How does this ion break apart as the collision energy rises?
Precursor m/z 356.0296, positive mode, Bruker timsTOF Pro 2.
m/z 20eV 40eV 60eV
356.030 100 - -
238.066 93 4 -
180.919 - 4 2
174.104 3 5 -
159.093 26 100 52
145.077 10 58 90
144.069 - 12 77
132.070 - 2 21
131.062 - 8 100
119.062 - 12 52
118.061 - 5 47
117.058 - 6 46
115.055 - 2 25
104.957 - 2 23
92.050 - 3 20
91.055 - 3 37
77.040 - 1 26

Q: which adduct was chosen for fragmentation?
[M+H]+
Which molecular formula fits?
C14H14ClN3O2S2
Structure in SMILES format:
Cn1nc(CCNS(=O)(=O)c2ccc(Cl)s2)c2ccccc21
Can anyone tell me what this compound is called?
5-chloro-N-[2-(1-methyl-1H-indazol-3-yl)ethyl]thiophene-2-sulfonamide
